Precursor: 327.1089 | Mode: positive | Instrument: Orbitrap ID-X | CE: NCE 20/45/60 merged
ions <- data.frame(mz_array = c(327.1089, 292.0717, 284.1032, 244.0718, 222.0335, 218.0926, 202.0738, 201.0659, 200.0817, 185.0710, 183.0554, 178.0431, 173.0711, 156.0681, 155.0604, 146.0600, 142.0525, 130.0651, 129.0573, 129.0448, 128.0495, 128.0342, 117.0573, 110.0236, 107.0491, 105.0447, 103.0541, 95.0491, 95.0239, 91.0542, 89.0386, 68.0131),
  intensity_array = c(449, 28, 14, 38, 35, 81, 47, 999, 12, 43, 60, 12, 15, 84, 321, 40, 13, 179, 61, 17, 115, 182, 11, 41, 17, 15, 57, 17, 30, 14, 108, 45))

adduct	[M+H]+
candidate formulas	C16H14N4O4 (+0.4 ppm), C19H13F3N2 (-4.5 ppm), C14H19N2O5P (-4.7 ppm), C8H19Cl2F3N6 (+4.9 ppm); 34 CHNOPSFCl formulas within 5 ppm
formula	C16H14N4O4
fragments	201.0659 C11H9N2O2+; 156.0681 C10H8N2+; 155.0604 C10H7N2+; 128.0495 C9H6N+; 89.0386 C7H5+
rdbe	12
smiles	Cc1ocnc1C(=O)NCc1cccc(-n2ccc(C(=O)O)n2)c1
